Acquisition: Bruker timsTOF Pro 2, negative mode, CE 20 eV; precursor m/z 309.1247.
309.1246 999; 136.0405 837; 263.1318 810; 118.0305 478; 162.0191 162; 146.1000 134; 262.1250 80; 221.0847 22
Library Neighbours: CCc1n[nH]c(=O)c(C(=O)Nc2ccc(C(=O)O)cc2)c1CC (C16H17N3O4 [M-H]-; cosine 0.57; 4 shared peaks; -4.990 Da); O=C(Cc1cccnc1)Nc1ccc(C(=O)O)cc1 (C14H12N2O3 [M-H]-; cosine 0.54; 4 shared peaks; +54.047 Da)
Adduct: [M-H]-
Candidate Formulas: C18H18N2O3 (+0.8 ppm), C13H27ClN2S2 (+5.0 ppm), C12H20F2N2O5 (-6.6 ppm), C13H24FO5P (-8.3 ppm); 40 CHNOPSFCl formulas within 10 ppm
Formula: C18H18N2O3
Fragments: 263.1318 C18H17NO-, 262.1250 C18H16NO-, 162.0191 C8H4NO3-, 136.0405 C7H6NO2-, 118.0305 C7H4NO-
Smiles: O=C(Cc1ccccc1[N+](=O)[O-])Nc1cccc2c1CCCC2
Name: 2-(2-nitrophenyl)-N-(5,6,7,8-tetrahydronaphthalen-1-yl)acetamide
